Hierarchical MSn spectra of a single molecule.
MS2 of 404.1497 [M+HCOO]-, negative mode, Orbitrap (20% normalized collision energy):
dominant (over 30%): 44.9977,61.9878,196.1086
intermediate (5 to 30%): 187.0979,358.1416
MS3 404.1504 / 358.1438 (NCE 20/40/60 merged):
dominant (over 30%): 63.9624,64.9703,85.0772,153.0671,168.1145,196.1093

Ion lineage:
C16H26N3O7S-, minus CH2O2 gives C15H24N3O5S-
Deduce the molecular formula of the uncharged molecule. C15H25N3O5S
Compound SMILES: O=C(NC1CC1)C(=O)N1CCN(S(=O)(=O)CC2CCCCO2)CC1
Which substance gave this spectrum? N-cyclopropyl-2-{4-[(oxan-2-yl)methanesulfonyl]piperazin-1-yl}-2-oxoacetamide
